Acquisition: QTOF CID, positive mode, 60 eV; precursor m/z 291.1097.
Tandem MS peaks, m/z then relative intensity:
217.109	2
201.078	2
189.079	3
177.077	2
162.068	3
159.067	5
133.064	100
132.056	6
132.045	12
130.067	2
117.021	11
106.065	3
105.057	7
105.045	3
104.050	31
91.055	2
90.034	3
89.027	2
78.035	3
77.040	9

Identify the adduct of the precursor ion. [M+H]+. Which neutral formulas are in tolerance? C12H19ClN2O4 (-3.1 ppm), C13H14N4O4 (+3.2 ppm), C11H22ClF2O2P (+3.5 ppm), C10H18ClF3N2O2 (+5.3 ppm), C13H17ClF2N2O (+9.2 ppm); 37 CHNOPSFCl formulas within 10 ppm. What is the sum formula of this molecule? C13H14N4O4. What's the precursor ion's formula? C13H15N4O4+. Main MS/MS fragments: 159.067 C8H7N4+; 132.056 C7H6N3+; 77.040 C6H5+. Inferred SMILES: Cn1nnc2cc(C(=O)NC3CCOC3C(=O)O)ccc21.
